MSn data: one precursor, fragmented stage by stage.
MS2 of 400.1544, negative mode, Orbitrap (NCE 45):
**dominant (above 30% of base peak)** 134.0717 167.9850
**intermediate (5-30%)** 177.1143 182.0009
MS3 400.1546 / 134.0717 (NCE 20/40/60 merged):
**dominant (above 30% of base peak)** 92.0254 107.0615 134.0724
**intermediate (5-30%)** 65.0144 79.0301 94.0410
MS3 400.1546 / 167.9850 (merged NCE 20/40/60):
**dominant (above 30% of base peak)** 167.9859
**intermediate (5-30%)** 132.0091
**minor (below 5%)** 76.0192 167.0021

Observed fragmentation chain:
C20H23ClN5O2-, minus C13H15ClN2O2 gives C7H8N3-
C20H23ClN5O2-, minus C13H20N4 gives C7H3ClNO2-
1. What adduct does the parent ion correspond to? [M-H]-
2. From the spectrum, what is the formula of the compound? C20H24ClN5O2
3. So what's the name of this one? N-(5-Chloro-2-methoxyphenyl)-4-[cyclopropyl(pyrimidin-4-yl)amino]piperidine-1-carboxamide
4. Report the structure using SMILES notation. c1(OC)ccc(Cl)cc1NC(=O)N1CCC(N(c2ccncn2)C2CC2)CC1
